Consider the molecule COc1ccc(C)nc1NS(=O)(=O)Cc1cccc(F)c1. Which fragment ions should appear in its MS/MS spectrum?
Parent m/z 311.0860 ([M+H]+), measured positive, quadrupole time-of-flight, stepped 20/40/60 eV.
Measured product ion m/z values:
MAJOR (over 30%): 109.045	138.079	137.071	247.125
MODERATE (5 to 30%): 185.039	311.086	93.057	83.029	95.060	92.050	123.056	121.052
